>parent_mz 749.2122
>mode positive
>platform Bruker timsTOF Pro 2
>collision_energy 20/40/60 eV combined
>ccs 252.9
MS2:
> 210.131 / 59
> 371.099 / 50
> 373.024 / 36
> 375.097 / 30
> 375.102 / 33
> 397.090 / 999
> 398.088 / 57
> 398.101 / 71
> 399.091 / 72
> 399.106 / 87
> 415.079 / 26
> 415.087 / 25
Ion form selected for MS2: [2M+H]+
Anyone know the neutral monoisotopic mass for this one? 374.1013
Formula: C18H16F2N4OS
Structure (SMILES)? Cc1cccc(-c2nnc(SCC(=O)Nc3ccc(F)c(F)c3)n2C)c1
